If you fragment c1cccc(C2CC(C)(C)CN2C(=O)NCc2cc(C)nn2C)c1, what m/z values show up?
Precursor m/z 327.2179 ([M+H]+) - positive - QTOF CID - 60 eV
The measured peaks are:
68.0505	0.024
91.0549	0.179
95.0611	0.101
97.0768	0.105
109.0766	1.000
115.0551	0.059
117.0706	0.165
152.0824	0.345
